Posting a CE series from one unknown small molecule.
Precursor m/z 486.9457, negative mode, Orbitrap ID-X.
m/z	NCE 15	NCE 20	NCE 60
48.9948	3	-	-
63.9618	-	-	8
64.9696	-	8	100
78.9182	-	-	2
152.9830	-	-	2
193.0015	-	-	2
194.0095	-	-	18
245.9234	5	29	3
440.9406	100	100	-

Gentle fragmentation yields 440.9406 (C16H14BrN2O2S3-) as the main ion, while stronger fragmentation makes 64.9696 (HO2S-) the main ion.
adduct	[M+HCOO]-
formula	C16H15BrN2O2S3
smiles	Cc1nc(-c2cc(S(=O)(=O)NCc3ccc(Br)cc3)c(C)s2)cs1
